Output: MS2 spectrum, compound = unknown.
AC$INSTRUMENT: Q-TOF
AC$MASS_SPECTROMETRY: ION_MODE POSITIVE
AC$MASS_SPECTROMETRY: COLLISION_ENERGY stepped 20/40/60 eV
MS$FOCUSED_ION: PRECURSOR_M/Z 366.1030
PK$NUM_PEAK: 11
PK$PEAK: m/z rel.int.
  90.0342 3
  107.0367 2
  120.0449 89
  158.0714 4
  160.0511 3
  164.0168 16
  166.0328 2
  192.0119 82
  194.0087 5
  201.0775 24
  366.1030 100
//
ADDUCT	[M+H]+
PRECURSOR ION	C18H16N5O2S+
FORMULA	C18H15N5O2S
GROUPS	amide; benzene ring; furan; thiazole
SMILES	Cc1ccc(-c2nc(C(=O)Nc3cccc(-c4nncn4C)c3)cs2)o1
